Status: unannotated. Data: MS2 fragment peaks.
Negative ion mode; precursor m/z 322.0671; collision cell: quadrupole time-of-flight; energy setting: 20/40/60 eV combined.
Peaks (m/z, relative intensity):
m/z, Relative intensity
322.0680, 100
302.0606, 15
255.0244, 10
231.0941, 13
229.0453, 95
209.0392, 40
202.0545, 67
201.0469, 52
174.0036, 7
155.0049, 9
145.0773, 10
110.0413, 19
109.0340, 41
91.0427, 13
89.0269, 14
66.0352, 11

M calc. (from [M-H]-): 322.0671 + 1.0073 = 323.0744 Da
Against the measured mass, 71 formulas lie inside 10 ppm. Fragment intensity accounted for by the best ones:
C14H14FN3O3S +1.2 ppm, 100%
C9H15ClFN7OS +3.8 ppm, 100%
C8H15FN7O2PS +4.4 ppm, 100%
Result: C14H14FN3O3S (+1.2 ppm, RDBE 9). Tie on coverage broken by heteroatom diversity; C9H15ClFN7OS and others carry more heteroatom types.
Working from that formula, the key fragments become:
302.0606 C14H12N3O3S-, loss of hydrogen fluoride (FH)
255.0244 C10H8FN2O3S-, loss of C4H5N
229.0453 C9H10FN2O2S-, loss of C5H3NO
209.0392 C9H9N2O2S-, loss of C5H4FNO
201.0469 C11H6FN2O-, loss of C3H7NO2S
110.0413 C6H5FN-, loss of C8H8N2O3S
91.0427 C6H5N-, loss of C8H8FN2O3S
89.0269 C6H3N-, loss of C8H10FN2O3S
66.0352 C4H4N-, loss of C10H9FN2O3S
Substructure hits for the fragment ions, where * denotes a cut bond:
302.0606 *c1ccc(NC(=O)c2ccc[nH]2)cc1S(=O)(=O)NC1CC1
255.0244 *C(=O)Nc1ccc(F)c(S(=O)(=O)NC2CC2)c1
229.0453 *Nc1ccc(F)c(S(=O)(=O)NC2CC2)c1
209.0392 *Nc1ccc(*)c(S(=O)(=O)NC2CC2)c1
The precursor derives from N-[3-(cyclopropylsulfamoyl)-4-fluorophenyl]-1H-pyrrole-2-carboxamide (C14H14FN3O3S), SMILES O=C(Nc1ccc(F)c(S(=O)(=O)NC2CC2)c1)c1ccc[nH]1.
